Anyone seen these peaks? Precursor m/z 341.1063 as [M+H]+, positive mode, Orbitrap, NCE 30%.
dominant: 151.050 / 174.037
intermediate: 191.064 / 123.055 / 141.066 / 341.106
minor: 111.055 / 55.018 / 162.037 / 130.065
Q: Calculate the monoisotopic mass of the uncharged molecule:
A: 340.0994
Q: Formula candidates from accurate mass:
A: C9H17F5N4O2S (-0.6 ppm), C17H16N4O2S (-1.1 ppm), C12H20O11 (-4.5 ppm), C9H15ClF2N8O2 (+4.6 ppm); 43 CHNOPSFCl formulas within 5 ppm
Q: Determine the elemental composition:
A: C17H16N4O2S
Q: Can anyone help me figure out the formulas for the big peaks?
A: 191.064 C10H11N2S+; 174.037 C10H8NS+; 151.050 C7H7N2O2+; 123.055 C6H7N2O+
Q: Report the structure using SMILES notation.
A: Cc1cc(=O)n(CC(=O)NCc2cccnc2-c2cccs2)cn1
